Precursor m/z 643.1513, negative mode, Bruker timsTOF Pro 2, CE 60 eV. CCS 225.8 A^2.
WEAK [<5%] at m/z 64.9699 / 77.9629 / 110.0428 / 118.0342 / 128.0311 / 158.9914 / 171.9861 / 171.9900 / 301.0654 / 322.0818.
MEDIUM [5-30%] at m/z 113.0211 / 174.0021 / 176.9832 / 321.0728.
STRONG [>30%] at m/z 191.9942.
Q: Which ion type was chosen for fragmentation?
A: [2M-H]-
Q: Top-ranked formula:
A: C12H16F2N2O4S
Q: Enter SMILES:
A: NCCCCC(NS(=O)(=O)c1cccc(F)c1F)C(=O)O
Q: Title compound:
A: (2S)-6-amino-2-(2,3-difluorobenzenesulfonamido)hexanoic acid
